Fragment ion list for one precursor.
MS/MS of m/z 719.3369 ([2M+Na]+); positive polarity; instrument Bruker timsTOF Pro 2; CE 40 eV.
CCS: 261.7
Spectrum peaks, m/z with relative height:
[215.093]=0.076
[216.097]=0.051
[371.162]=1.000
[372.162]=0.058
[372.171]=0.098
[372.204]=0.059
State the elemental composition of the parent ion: C32H48N12NaO2S2+
Identify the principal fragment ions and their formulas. 371.162 C16H24N6NaOS+; 215.093 C11H11N4O+
Which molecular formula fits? C16H24N6OS
RDBE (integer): 8
Q: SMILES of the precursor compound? CCc1nc2n(n1)CCCC2NC(=O)NC(CC)c1ncc(C)s1
